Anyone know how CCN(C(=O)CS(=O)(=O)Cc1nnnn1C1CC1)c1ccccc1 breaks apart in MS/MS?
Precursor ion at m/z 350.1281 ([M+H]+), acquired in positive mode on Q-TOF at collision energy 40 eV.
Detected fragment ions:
over 30%: 120.0453. 5 to 30%: 162.0915, 148.0767, 135.0686, 122.0972, 118.0662, 95.0610, 94.0652, 93.0579, 92.0623, 92.0503, 77.0390.
Collision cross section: 176.8
